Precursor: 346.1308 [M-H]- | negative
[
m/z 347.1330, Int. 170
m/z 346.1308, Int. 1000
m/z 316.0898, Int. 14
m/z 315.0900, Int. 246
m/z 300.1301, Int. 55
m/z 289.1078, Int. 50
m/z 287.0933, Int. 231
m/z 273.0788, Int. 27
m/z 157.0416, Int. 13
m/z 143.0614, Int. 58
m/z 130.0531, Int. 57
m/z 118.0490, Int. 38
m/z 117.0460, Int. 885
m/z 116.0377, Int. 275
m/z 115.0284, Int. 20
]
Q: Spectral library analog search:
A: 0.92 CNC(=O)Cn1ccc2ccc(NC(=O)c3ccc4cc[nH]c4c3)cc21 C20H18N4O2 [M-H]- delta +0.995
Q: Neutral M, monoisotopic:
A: 347.1382
Q: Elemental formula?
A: C19H17N5O2
Q: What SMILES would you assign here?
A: CNC(=O)Cn1ccc2ccc(NC(=O)c3ccc4[nH]cnc4c3)cc21
Q: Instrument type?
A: Bruker timsTOF Pro 2
Q: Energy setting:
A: 20/40/60 eV combined
Q: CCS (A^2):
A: 176.8
